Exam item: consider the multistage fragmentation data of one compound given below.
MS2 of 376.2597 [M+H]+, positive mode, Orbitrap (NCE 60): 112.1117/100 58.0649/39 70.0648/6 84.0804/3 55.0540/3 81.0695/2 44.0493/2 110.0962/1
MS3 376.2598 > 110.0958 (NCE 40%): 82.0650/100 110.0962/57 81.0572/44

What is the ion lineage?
C21H34N3O3+ -(C14H22N2O3)-> C7H12N+
Q: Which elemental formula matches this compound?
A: C21H33N3O3
Q: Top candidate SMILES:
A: COc1ccc(OC)c(CC(=O)N2CCN(CC3CCCCN3C)CC2)c1
